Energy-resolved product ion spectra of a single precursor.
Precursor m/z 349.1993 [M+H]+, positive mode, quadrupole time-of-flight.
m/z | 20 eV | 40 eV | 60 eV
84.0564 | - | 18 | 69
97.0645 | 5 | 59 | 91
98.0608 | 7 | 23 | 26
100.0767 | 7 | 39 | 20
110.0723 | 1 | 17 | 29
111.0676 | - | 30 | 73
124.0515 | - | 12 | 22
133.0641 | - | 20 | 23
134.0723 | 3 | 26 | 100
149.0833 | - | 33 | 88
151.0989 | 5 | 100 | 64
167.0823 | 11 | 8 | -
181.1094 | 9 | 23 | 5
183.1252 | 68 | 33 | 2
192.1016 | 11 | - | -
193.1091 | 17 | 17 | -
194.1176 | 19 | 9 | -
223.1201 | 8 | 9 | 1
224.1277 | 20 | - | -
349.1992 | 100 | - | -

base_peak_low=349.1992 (C16H25N6O3+); base_peak_high=134.0723 (C7H8N3+)
Peak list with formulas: 193.1091 C9H13N4O+, 183.1252 C8H15N4O+, 181.1094 C8H13N4O+, 167.0823 C8H11N2O2+, 151.0989 C7H11N4+, 149.0833 C7H9N4+, 134.0723 C7H8N3+, 111.0676 C4H7N4+. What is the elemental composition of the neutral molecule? C16H24N6O3. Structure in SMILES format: COC1CC(c2nc(C)n[nH]2)N(C(=O)COc2c(C)nn(C)c2C)C1.
